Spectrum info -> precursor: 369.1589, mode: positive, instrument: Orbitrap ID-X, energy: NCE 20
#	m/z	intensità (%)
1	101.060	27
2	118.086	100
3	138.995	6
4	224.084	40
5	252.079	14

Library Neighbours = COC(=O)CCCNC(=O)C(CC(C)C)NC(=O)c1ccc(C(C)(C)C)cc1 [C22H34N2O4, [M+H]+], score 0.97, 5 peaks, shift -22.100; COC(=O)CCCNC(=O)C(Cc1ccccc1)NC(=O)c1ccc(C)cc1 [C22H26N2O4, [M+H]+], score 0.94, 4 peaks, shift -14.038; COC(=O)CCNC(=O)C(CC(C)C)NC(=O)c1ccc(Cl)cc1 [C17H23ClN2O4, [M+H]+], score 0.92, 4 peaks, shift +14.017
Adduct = [M+H]+
Candidate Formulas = C21H24ClF3 (-0.7 ppm), C10H23F3N4O7 (-0.7 ppm), C9H18F6N8O (+2.3 ppm), C18H25ClN2O4 (+3.6 ppm), C22H19F3N2 (+4.3 ppm); 42 CHNOPSFCl formulas within 5 ppm
Formula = C18H25ClN2O4
Rdbe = 7
Smiles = COC(=O)CCCNC(=O)C(CC(C)C)NC(=O)c1ccc(Cl)cc1
